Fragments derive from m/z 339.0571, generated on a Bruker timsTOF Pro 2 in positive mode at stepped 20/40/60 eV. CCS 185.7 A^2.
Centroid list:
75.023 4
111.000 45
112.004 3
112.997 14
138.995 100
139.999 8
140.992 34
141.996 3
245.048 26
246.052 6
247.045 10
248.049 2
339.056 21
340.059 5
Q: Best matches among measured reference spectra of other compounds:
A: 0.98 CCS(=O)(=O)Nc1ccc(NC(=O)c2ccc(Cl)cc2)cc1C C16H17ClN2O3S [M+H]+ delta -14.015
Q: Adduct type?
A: [M+H]+
Q: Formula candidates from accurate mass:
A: C15H15ClN2O3S (+1.9 ppm), C20H12ClFO2 (-3.4 ppm), C11H14O12 (+3.8 ppm); 124 CHNOPSFCl formulas within 10 ppm
Q: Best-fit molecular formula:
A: C15H15ClN2O3S
Q: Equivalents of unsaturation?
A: 9
Q: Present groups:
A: amide, aniline nitrogen, sulfonamide, benzene ring, aryl chloride
Q: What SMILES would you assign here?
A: CCS(=O)(=O)Nc1ccc(NC(=O)c2cccc(Cl)c2)cc1
